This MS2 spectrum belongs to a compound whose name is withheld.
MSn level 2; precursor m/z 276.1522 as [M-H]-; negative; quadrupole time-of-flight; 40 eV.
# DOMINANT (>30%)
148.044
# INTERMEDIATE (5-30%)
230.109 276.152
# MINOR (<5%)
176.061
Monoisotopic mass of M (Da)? 277.1590
Parent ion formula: C15H19FN3O-
Which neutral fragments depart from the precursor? C2H6O (ethanol) to 230.109
Molecular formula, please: C15H20FN3O
What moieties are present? tertiary amine; benzene ring; piperidine; imidazole; aryl fluoride
Can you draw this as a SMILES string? CCOC1CCCN(Cc2nc3c(F)cccc3[nH]2)C1
